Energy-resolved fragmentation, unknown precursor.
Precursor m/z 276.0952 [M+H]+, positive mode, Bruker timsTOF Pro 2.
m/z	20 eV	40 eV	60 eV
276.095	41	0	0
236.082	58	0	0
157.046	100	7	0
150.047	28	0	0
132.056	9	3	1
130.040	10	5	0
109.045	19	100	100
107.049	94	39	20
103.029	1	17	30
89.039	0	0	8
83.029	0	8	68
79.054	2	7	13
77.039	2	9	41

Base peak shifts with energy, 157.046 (C8H7F2O+) first, then 109.045 (C7H6F+) at the top of the ramp.
1. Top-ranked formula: C14H11F2N3O
2. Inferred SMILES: c1nc(NCc2ccccc2OC(F)F)ccc1C#N
